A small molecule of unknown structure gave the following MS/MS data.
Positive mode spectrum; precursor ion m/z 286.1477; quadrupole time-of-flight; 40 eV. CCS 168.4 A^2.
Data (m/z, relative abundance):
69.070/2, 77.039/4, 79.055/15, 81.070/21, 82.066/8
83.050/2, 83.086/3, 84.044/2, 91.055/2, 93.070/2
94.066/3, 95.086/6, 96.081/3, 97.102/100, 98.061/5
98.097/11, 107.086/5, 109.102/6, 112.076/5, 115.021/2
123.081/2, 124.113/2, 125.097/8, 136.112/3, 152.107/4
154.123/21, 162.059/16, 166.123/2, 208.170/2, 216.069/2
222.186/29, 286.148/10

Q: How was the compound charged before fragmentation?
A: [M+H]+
Q: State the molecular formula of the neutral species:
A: C14H23NO3S
Q: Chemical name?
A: 3-[1-(2,2-dimethylcyclopentanecarbonyl)azetidin-3-yl]-1lambda6-thietane-1,1-dione
Q: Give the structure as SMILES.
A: O=S1(=O)CC(C2CN(C(=O)C3CCCC3(C)C)C2)C1
